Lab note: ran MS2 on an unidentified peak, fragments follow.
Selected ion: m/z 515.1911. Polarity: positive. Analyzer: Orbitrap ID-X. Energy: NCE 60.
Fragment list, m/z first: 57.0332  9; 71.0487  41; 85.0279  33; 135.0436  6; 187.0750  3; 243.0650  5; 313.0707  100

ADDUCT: [M+H]+
FORMULA: C27H30O10
NAME: Baohuoside I
SMILES: COc1ccc(-c2oc3c(CC=C(C)C)c(O)cc(O)c3c(=O)c2OC2OC(C)C(O)C(O)C2O)cc1
